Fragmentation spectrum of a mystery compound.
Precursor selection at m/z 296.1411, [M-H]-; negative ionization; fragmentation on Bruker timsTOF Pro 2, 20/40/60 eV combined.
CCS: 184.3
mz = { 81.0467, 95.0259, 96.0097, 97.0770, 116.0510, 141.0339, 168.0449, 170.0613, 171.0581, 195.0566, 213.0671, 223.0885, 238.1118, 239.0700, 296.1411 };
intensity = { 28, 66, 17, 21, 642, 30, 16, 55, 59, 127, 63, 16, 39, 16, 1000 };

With [M-H]- as the ion type, we get M = 296.1411 + 1.0073 = 297.1484.
formula_candidates=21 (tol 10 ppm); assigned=C17H19N3O2; error=+2.2 ppm; rdbe=10
My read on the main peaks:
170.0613 C11H8NO-, loss of C6H10N2O
141.0339 C10H5O-, loss of C7H13N3O
116.0510 C8H6N-, loss of C9H12N2O2
95.0259 C4H3N2O-, loss of C13H15NO
Structural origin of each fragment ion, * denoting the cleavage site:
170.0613 *CCC(=O)Nc1cccc(C#C)c1
116.0510 *Nc1cccc(C#C)c1
95.0259 *CCc1nc(*)no1
Correct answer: C#Cc1cccc(NC(=O)CCc2nc(C(C)(C)C)no2)c1 with formula C17H19N3O2
